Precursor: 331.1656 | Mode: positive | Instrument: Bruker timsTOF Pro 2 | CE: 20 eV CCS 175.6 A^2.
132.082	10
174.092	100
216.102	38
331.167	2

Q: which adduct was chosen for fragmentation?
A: [M+H]+
Q: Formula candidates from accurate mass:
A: C18H22N2O4 (+1.1 ppm), C14H28ClFO5 (-7.9 ppm), C18H23ClN4 (-8.5 ppm), C10H23FN4O7 (+9.8 ppm); 49 CHNOPSFCl formulas within 10 ppm
Q: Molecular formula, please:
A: C18H22N2O4
Q: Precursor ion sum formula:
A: C18H23N2O4+
Q: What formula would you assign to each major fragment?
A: 216.102 C13H14NO2+, 174.092 C11H12NO+, 132.082 C9H10N+
Q: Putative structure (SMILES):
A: CC(=O)N1CCc2ccccc2C1CC(=O)N(CC(=O)O)C1CC1
Q: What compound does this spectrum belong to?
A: 2-[2-(2-acetyl-1,2,3,4-tetrahydroisoquinolin-1-yl)-N-cyclopropylacetamido]acetic acid
